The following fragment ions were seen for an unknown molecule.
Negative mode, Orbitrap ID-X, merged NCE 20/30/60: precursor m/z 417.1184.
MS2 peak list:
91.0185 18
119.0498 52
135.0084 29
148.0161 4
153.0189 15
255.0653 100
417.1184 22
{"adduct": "[M-H]-", "formula": "C21H22O9", "class": "Flavonoids / Flavonoid glycosides", "smiles": "O=C1CC(c2ccc(OC3OC(CO)C(O)C(O)C3O)cc2)Oc2cc(O)ccc21", "name": "Liquiritin", "reported_from": "Glycyrrhiza uralensis, Glycyrrhiza glabra, Glycyrrhiza inflata, among others"}
